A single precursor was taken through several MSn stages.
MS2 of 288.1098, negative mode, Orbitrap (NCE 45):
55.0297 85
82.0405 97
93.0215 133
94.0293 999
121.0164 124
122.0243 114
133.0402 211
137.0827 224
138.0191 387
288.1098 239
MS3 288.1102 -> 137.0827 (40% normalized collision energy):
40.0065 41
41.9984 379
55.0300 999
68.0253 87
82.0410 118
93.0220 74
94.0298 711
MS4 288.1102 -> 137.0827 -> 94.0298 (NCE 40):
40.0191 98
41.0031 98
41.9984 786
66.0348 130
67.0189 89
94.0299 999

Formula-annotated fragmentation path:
C13H14N5O3- -(C7H5NO3)-> C6H9N4-
Adduct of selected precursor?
[M-H]-
Q: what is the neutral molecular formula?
C13H15N5O3
Connectivity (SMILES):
n1(C)ncnc1C1COCCN1C(=O)c1ccc(=O)[nH]c1
